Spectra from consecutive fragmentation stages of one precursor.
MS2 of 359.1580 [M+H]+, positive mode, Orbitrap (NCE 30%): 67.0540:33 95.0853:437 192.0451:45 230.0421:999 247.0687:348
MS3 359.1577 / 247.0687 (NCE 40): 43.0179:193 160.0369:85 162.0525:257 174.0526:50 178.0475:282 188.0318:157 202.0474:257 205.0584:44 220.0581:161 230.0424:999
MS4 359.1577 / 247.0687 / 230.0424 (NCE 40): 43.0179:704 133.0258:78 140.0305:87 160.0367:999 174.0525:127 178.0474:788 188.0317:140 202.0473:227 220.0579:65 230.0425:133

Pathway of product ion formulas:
C17H22F3N2O3+, minus C7H12O gives C10H10F3N2O2+, minus H3N gives C10H7F3NO2+
FORMULA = C17H21F3N2O3
SMILES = CC(=O)Nc1cc(C(=O)NC2CCC(CO)CC2)cc(C(F)(F)F)c1
